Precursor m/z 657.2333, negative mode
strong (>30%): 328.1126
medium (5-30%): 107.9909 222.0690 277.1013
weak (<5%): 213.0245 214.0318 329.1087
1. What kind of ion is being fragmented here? [2M-H]-
2. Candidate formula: C17H19N3O2S
3. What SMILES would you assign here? c1sc(C(=O)N(CCN(C)C)Cc2cccc(O)c2)cc1C#N
4. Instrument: Bruker timsTOF Pro 2
5. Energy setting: 20/40/60 eV combined
6. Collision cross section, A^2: 251.7
